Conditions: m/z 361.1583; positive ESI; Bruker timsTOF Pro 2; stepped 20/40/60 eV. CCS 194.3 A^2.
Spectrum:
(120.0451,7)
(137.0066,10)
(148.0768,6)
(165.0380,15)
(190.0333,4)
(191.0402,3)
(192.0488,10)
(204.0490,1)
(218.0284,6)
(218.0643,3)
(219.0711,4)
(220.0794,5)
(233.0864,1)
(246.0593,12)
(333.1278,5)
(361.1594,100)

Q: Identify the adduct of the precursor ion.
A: [M+H]+
Q: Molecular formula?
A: C19H24N2O3S
Q: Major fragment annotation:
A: 333.1278 C17H21N2O3S+, 246.0593 C13H12NO2S+, 220.0794 C12H14NOS+, 219.0711 C12H13NOS+, 218.0643 C12H12NOS+, 218.0284 C11H8NO2S+, 192.0488 C10H10NOS+, 190.0333 C10H8NOS+
Q: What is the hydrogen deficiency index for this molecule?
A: 9
Q: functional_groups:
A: amide; alcohol; benzene ring; thiazole
Q: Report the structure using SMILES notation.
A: CCOc1ccc(-c2nc(C)c(C(=O)N(C)CC(O)C3CC3)s2)cc1
